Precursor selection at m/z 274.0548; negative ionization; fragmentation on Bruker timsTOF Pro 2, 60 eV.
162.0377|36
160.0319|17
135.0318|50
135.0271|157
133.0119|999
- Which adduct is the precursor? [M-H]-
- What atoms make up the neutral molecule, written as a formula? C14H13NO3S
- Annotate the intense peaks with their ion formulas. 162.0377 C9H8NS-; 135.0271 C8H7S-; 133.0119 C8H5S-
- Enter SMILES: O=C(O)C1CC(=O)N(Cc2csc3ccccc23)C1
